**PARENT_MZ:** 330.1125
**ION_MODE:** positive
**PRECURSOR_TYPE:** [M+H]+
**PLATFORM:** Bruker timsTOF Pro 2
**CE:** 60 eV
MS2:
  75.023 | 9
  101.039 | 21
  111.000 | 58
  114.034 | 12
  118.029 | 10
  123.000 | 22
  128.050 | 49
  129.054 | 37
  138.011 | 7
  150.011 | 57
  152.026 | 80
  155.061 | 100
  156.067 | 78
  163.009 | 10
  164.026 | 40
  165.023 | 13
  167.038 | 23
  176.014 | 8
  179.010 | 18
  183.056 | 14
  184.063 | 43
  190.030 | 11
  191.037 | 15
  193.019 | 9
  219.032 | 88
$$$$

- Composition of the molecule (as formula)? C16H16ClN5O
- Molecular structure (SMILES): N(C(=O)c1cnn(-c2ccccc2Cl)c1C)c1cn(C)nc1C
- What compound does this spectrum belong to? 1-(2-chlorophenyl)-N-(1,3-dimethyl-1H-pyrazol-4-yl)-5-methyl-1H-pyrazole-4-carboxamide
